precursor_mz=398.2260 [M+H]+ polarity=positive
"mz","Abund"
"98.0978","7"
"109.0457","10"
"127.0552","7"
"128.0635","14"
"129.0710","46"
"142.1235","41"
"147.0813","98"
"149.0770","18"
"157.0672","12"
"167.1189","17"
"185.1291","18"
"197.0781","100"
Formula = C20H29F2N3O3
Precursor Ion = C20H30F2N3O3+
Fragments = 197.0781 C11H11F2O+, 185.1291 C9H17N2O2+, 142.1235 C8H16NO+
Groups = alcohol, tertiary amine, urea, benzene ring, piperidine
Smiles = O=C(NCC1CCN(CCO)CC1)NC1CCCc2cc(OC(F)F)ccc21
Instrument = Bruker timsTOF Pro 2
Collision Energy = 60 eV
Ccs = 188.0
